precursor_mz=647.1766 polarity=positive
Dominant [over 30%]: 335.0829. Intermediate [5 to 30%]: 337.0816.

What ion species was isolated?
[2M+Na]+
Formula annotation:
C17H16N2O2S
MS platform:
Bruker timsTOF Pro 2
Which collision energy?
stepped 20/40/60 eV
Collision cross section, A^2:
243.2
